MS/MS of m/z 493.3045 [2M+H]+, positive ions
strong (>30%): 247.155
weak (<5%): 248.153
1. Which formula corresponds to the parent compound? C13H18N4O
2. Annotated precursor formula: C26H37N8O2+
3. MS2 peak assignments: 247.155 C13H19N4O+
4. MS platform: Bruker timsTOF Pro 2
5. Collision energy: 20 eV
